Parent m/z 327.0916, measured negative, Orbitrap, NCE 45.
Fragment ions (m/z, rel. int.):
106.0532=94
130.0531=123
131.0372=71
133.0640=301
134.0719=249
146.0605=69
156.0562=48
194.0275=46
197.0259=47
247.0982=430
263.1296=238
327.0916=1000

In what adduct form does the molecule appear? [M-H]-
Which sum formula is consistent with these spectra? C16H16N4O2S
Identify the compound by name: N-(2-cyclopropylpyrimidin-5-yl)-1-methyl-1H-indole-7-sulfonamide
Tentative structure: Cn1ccc2cccc(S(=O)(=O)Nc3cnc(C4CC4)nc3)c21
